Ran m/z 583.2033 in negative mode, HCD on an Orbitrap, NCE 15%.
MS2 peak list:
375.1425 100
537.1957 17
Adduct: [M+HCOO]-
Formula: C26H34O12
Fragments: 537.1957 C26H33O12-
Class: Lignans, neolignans and related compounds > Lignan glycosides
Smiles: COc1cc2c(cc1O)C(c1ccc(OC3OC(CO)C(O)C(O)C3O)c(OC)c1)C(CO)C(O)(CO)C2
Name: (+)-Cycloolivil glucoside
